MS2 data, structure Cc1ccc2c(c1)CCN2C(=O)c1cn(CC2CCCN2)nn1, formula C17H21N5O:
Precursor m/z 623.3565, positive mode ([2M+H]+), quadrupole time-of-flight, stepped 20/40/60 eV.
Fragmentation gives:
tall: m/z 312.1821 [C17H22N5O+]	84.0809 [C5H10N+]	151.0872
medium: m/z 111.0920	123.0921	173.1077
short: m/z 623.3575	134.0965 [C9H12N+]	187.1237
Collision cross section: 244.8
